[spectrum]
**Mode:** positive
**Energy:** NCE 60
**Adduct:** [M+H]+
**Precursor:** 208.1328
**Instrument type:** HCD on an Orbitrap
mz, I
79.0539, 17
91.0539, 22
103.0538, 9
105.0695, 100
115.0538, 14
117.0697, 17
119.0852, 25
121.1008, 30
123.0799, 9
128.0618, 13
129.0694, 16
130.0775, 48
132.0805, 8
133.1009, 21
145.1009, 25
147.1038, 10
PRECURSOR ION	C12H18NO2+
FRAGMENTS	145.1009 C11H13+; 133.1009 C10H13+; 130.0775 C10H10+; 121.1008 C9H13+; 119.0852 C9H11+; 117.0697 C9H9+; 105.0695 C8H9+; 91.0539 C7H7+
NEUTRAL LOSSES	C2H5NO2 (glycine) to 133.1009
FORMULA	C12H17NO2
NAME	2-Amino-3-(2,4,6-trimethylphenyl)propanoic acid
SMILES	Cc1cc(C)c(CC(N)C(=O)O)c(C)c1
